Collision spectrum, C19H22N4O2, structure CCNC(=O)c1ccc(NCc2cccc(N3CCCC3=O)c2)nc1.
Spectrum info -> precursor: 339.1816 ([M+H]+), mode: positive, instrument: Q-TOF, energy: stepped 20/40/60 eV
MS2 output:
Faint [below 5%]: 79.055,103.055,105.071,106.068,117.058,128.062,132.081,144.082,268.145
Moderate [5-30%]: 91.055,118.066,119.073,129.071,130.067,131.074,146.097,339.182
Intense [above 30% of base peak]: 174.092,294.124
